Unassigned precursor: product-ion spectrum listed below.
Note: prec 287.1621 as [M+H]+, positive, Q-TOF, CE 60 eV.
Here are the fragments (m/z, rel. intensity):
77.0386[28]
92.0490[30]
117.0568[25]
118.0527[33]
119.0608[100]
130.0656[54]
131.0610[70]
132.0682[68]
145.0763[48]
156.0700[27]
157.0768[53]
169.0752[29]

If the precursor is [M+H]+, then M = 287.1621 - 1.0073 = 286.1548 Da.
The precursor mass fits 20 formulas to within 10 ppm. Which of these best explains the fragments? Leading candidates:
C11H19FN6O2 -1.8 ppm, 77%
C14H18N6O +2.1 ppm, 100%
C12H23N4O2P -3.6 ppm, 55%
C16H27ClS +9.2 ppm, 58%
Fragment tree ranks C14H18N6O first (+2.1 ppm, RDBE 9).
Consistent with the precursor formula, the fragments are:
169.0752 C11H9N2+, loss of C3H10N4O
157.0768 C10H9N2+, loss of C4H10N4O
145.0763 C9H9N2+, loss of C5H10N4O
132.0682 C8H8N2+, loss of C6H11N4O
131.0610 C8H7N2+, loss of C6H12N4O
130.0656 C9H8N+, loss of C5H11N5O
119.0608 C7H7N2+, loss of C7H12N4O
118.0527 C7H6N2+, loss of C7H13N4O
92.0490 C6H6N+, loss of C8H13N5O
Putative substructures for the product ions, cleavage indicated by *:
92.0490 *Nc1ccccc1*
All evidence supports C14H18N6O with the connectivity O=C(Cn1cnnn1)Nc1ccccc1N1CCCCC1.
